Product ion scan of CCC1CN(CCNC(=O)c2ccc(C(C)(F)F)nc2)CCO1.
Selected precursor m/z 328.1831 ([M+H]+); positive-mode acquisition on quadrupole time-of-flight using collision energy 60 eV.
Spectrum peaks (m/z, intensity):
(142.0466, 100) <C7H6F2N+>|(170.0420, 57) <C8H6F2NO+>|(122.0404, 16) <C7H5FN+>|(78.0342, 11) <C5H4N+>|(213.0846, 8) <C10H11F2N2O+>|(115.0359, 7)|(95.0292, 6)
